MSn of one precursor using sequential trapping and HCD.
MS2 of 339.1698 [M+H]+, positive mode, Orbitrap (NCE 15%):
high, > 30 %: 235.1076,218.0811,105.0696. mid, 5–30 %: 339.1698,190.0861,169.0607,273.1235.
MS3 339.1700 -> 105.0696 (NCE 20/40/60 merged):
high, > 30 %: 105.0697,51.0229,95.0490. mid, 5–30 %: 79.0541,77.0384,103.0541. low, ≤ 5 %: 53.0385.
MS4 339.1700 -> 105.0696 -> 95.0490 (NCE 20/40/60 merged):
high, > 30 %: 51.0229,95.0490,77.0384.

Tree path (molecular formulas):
C20H23N2O3+ -(C12H14N2O3)-> C8H9+
Molecular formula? C20H22N2O3. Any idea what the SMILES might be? CC(NC(=O)C(C)N1C(=O)C2C3C=CC(C3)C2C1=O)c1ccccc1.
